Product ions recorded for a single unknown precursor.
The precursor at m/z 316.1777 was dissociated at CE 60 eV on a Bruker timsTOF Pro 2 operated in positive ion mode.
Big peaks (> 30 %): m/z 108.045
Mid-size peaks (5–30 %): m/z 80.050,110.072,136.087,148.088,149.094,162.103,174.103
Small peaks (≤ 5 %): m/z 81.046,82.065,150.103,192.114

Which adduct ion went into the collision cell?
[M+H]+
From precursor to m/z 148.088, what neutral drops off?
C8H12N2O2
Which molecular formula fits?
C16H21N5O2
double_bond_equivalents:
9
Structure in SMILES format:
Cc1c[nH]cc1C(=O)NCC1CCC(c2nc(C3CC3)n[nH]2)O1
